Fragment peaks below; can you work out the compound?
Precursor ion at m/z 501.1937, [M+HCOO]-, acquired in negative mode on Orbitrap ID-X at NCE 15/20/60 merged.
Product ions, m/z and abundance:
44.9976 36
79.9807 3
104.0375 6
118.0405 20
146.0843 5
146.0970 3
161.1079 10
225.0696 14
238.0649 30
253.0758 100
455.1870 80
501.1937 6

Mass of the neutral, [M+HCOO]- basis: 501.1937 - 44.9982 = 456.1955 Da
Accurate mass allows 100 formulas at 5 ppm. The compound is C22H28N6O3S (+2.5 ppm, 12 rings plus double bonds).
Taking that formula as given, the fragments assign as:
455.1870 C22H27N6O3S-, loss of formic acid from the adduct (CH2O2)
253.0758 C10H13N4O2S-, loss of C13H16N2O3
238.0649 C10H12N3O2S-, loss of C13H17N3O3
161.1079 C10H13N2-, loss of C13H16N4O5S
146.0843 C9H10N2-, loss of C14H19N4O5S
118.0405 C6H4N3-, loss of C17H25N3O5S
Fragment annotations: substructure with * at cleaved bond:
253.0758 *N(*)S(=O)(=O)c1ccc2c(c1)nnn2C(C)CC
238.0649 *S(=O)(=O)c1ccc2c(c1)nnn2C(C)CC
118.0405 *c1ccc2c(c1)nnn2*
Compound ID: 1-{[1-(BUTAN-2-YL)-1H-1,2,3-BENZOTRIAZOL-5-YL]SULFONYL}-N-[(PYRIDIN-3-YL)METHYL]PIPERIDINE-4-CARBOXAMIDE; molecular formula C22H28N6O3S; SMILES CCC(C)n1nnc2cc(S(=O)(=O)N3CCC(C(=O)NCc4cccnc4)CC3)ccc21
Stereochemical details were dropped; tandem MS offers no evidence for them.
